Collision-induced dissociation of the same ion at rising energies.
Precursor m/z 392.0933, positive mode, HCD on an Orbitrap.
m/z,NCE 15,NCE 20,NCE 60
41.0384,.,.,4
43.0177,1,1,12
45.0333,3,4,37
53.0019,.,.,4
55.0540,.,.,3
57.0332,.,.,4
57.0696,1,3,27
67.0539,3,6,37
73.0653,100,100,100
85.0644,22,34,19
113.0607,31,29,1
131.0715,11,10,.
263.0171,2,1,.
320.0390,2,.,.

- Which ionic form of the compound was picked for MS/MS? [M+H]+
- Anyone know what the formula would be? C16H22ClNO6S
- Structure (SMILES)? COCC(C)Oc1ccc(Cl)cc1S(=O)(=O)NC(=O)C1CCCOC1
